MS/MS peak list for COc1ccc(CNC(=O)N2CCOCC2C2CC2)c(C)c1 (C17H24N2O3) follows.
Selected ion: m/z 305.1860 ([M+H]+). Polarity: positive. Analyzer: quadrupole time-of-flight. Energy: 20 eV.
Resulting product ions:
| m/z | rel. int. | ion |
|---|---|---|
| 124.076 | 100 | C7H10NO+ |
| 135.081 | 50 | C9H11O+ |
| 154.087 | 48 | C8H12NO2+ |
| 183.114 | 4 | C9H15N2O2+ |
